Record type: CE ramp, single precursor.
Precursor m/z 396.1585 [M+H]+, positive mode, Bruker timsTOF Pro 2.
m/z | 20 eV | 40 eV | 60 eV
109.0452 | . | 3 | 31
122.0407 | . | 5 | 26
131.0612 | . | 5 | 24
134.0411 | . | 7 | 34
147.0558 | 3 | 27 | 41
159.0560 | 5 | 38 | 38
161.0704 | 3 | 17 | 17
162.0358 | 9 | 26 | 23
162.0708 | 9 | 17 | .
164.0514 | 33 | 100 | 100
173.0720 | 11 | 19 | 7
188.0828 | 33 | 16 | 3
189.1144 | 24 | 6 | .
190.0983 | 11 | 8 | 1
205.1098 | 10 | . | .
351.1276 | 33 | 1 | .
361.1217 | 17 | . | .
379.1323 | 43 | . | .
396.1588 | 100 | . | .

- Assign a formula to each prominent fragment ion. 379.1323 C19H16FN6O2+, 361.1217 C19H14FN6O+, 161.0704 C9H9N2O+, 147.0558 C8H7N2O+, 109.0452 C7H6F+
- Determine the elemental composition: C19H18FN7O2
- Candidate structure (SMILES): NC(=O)c1cccnc1N1CCN(C(=O)c2cn(-c3ccc(F)cc3)nn2)CC1
